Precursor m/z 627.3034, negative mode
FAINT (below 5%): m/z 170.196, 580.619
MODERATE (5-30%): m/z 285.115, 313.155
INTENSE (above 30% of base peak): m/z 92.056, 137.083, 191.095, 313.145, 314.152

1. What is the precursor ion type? [2M-H]-
2. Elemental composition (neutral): C17H19FN4O
3. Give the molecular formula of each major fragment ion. 285.115 C15H14FN4O-, 137.083 C6H9N4-
4. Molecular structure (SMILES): C1(c2nnc[nH]2)CCN(C(=O)C2CCC2c2ccc(F)cc2)C1
5. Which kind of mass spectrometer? Bruker timsTOF Pro 2
6. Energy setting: 60 eV
7. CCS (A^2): 247.8
